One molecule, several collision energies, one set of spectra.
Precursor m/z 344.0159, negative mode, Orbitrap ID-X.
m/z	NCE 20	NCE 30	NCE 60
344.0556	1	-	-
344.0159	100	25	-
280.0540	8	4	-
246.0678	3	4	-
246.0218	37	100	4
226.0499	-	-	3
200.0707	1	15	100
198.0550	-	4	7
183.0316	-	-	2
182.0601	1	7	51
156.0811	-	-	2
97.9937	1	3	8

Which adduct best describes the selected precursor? [M-H]-. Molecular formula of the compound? C15H11N3O3S2. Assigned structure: CN1C(=O)c2cccc3c(S(=O)(=O)Nc4nccs4)ccc1c23.
